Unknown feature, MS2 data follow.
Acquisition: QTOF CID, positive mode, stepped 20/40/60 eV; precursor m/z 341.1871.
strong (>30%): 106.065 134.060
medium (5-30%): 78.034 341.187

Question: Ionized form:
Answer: [M+H]+
Question: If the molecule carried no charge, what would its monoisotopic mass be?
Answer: 340.1787
Question: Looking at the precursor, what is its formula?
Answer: C20H25N2O3+
Question: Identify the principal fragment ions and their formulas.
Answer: 134.060 C8H8NO+; 106.065 C7H8N+; 78.034 C5H4N+
Question: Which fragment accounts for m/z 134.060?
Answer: C8H8NO+
Question: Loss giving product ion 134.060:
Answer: C12H17NO2
Question: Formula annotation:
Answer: C20H24N2O3
Question: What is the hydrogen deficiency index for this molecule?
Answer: 10
Question: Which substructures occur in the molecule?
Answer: amide; methoxy; benzene ring; pyridine
Question: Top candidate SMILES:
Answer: COc1cc2c(cc1OC)CCN(C(=O)CCc1ccccn1)CC2
